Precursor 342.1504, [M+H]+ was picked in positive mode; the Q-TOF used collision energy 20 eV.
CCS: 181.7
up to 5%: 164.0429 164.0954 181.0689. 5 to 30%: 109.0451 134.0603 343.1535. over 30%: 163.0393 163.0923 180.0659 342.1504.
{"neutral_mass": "341.1427", "precursor_ion": "C20H21FNO3+", "fragments": "180.0659 C9H10NO3+; 163.0923 C11H12F+; 163.0393 C9H7O3+; 134.0603 C8H8NO+; 109.0451 C7H6F+", "diagnostic_ions": "109.0451 = fluorobenzyl", "formula": "C20H20FNO3", "rdbe": "11", "groups": "carboxylic acid, amide, benzene ring, aryl fluoride", "smiles": "O=C(O)Cc1cccc(C(=O)NCC2(c3ccc(F)cc3)CCC2)c1"}
